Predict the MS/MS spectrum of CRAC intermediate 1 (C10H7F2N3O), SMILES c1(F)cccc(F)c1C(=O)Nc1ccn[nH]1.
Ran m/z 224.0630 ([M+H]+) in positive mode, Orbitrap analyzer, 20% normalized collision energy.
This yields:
+++ (above 30% of base peak) at m/z 206.0529 [C10H6F2N3+]; 224.0635 [C10H8F2N3O+].
++ (5-30%) at m/z 110.0348 [C4H4N3O+]; 141.0148 [C7H3F2O+].
